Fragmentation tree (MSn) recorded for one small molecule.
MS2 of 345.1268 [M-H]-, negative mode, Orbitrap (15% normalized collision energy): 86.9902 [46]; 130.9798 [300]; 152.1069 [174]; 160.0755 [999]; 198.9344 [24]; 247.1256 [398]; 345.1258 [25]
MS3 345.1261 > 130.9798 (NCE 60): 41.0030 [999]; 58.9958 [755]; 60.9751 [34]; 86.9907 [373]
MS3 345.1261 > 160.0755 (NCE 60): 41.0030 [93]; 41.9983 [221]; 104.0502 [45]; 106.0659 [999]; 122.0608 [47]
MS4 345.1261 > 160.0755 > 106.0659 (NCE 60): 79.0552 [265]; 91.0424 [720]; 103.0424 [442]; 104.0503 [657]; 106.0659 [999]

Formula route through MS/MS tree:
C18H21N2O3S- -(C14H18N2)-> C4H3O3S-
- Anyone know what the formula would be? C18H22N2O3S
- SMILES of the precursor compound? Cc1ccc(N=C2SC(CC(=O)O)C(=O)N2C2CCCCC2)cc1
